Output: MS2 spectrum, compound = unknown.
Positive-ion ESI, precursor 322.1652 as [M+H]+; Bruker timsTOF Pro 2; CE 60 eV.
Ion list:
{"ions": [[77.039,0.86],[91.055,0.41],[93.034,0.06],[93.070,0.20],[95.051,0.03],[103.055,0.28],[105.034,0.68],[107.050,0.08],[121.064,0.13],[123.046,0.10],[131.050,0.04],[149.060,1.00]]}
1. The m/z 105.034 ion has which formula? C7H5O+
2. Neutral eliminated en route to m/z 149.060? C8H15NO3
3. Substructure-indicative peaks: 91.055 = benzyl/tropylium, 77.039 = phenyl
4. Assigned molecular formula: C17H23NO5
5. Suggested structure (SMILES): O=C(O)C(CNCc1cccc2c1OCCO2)C1CCOCC1
6. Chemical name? 3-{[(2,3-dihydro-1,4-benzodioxin-5-yl)methyl]amino}-2-(oxan-4-yl)propanoic acid
